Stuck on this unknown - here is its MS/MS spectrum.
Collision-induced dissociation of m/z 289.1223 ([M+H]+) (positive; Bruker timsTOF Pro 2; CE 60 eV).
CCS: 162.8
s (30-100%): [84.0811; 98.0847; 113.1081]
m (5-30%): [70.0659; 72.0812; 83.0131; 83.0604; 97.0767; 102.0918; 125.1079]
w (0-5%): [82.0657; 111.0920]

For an [M+H]+ ion, the uncharged species has mass 289.1223 - 1.0073 = 288.1150 Da.
Q: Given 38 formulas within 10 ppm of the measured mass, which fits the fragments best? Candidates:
C10H14F2N6O2 +1.4 ppm, 100%
C12H20N2O4S +2.2 ppm, 100%
C12H17FN2O5 +10.0 ppm, 100%
Fragment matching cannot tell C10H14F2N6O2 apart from C12H20N2O4S; the correct formula is C12H20N2O4S (+2.2 ppm, RDBE 4).
Interpreting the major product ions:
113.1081 C6H13N2+, loss of C6H8O4S
102.0918 C5H12NO+, loss of C7H9NO3S
98.0847 C5H10N2+, loss of C7H11O4S
97.0767 C5H9N2+, loss of C7H12O4S
84.0811 C5H10N+, loss of C7H11NO4S
72.0812 C4H10N+, loss of C8H11NO4S
70.0659 C4H8N+, loss of C8H13NO4S
Confirmed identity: 1-[4-(furan-2-sulfonyl)-3-methylpiperazin-1-yl]propan-2-ol, C12H20N2O4S, CC(O)CN1CCN(S(=O)(=O)c2ccco2)C(C)C1
